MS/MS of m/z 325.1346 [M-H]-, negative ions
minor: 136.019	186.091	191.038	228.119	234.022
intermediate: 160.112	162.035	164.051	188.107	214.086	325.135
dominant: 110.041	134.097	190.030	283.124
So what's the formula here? C19H19FN2O2
Peak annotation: 283.124 C17H16FN2O-, 134.097 C9H12N-, 110.041 C6H5FN-
Molecular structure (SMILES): CC(C)c1ccc(NC2CC(=O)N(c3ccc(F)cc3)C2=O)cc1
Which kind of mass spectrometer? Orbitrap ID-X
Collision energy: NCE 30
